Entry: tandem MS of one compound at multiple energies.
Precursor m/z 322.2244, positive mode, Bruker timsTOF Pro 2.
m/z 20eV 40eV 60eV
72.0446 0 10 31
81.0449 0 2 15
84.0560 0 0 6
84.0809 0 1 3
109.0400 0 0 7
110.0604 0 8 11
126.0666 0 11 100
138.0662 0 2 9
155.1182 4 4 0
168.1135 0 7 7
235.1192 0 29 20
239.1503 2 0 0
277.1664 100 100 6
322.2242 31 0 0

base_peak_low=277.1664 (C14H21N4O2+); base_peak_high=126.0666 (C5H8N3O+)
Adduct: [M+H]+
Formula: C16H27N5O2
Smiles: CC(C)N(C)c1cnn(C2CCCN(C(=O)N(C)C)C2)c(=O)c1
Name: N,N-dimethyl-3-{4-[methyl(propan-2-yl)amino]-6-oxo-1,6-dihydropyridazin-1-yl}piperidine-1-carboxamide
